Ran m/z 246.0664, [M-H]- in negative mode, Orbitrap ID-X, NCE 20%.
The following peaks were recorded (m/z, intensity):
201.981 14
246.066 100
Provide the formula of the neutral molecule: C15H9N3O
